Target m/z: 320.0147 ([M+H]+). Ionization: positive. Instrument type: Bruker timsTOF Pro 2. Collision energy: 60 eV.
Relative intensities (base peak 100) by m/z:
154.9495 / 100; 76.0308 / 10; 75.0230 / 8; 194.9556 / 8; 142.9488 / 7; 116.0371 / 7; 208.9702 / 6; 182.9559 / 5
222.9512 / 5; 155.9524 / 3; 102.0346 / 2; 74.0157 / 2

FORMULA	C12H10BrN5O
SMILES	Brc1ccccc1-c1noc(CCn2cncn2)n1
